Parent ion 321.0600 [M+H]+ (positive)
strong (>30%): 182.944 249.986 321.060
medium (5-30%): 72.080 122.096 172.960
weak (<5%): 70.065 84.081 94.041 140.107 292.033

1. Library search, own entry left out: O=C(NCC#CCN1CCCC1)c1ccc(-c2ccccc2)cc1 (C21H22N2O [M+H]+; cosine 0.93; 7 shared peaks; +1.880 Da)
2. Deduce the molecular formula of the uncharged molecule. C15H17BrN2O
3. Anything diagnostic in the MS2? 70.065 = pyrrolinium (proline/pyrrolidine immonium)
4. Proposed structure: O=C(NCC#CCN1CCCC1)c1ccc(Br)cc1
5. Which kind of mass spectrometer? Orbitrap ID-X
6. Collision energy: stepped or merged NCE 20/30/60
